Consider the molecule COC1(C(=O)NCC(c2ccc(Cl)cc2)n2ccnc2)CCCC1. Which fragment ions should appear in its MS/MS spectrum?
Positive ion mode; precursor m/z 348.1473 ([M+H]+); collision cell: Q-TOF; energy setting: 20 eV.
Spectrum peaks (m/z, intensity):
	[99.0808,448] [C6H11O+]
	[154.0422,255] [C8H9ClN+]
	[248.0844,543] [C14H15ClNO+]
	[280.1104,1000] [C15H19ClNO2+]
Ion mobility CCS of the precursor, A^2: 187.0
